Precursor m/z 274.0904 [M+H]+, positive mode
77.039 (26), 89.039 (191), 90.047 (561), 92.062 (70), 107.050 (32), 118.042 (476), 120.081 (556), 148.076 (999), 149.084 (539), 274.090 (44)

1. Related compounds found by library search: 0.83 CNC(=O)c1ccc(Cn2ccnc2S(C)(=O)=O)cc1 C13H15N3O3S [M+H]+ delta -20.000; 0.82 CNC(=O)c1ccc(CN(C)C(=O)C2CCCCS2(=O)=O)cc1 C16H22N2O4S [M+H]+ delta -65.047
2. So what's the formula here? C15H15NO2S
3. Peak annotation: 149.084 C9H11NO+; 148.076 C9H10NO+; 120.081 C8H10N+; 118.042 C8H6O+; 107.050 C7H7O+; 92.062 C7H8+; 90.047 C7H6+; 89.039 C7H5+
4. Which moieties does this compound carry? amide, phenol, thioether, benzene ring
5. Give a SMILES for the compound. CNC(=O)c1ccc(CSc2ccccc2O)cc1
6. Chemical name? 4-{[(2-hydroxyphenyl)sulfanyl]methyl}-N-methylbenzamide
7. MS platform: Bruker timsTOF Pro 2
8. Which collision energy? 20/40/60 eV combined
9. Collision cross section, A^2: 162.2
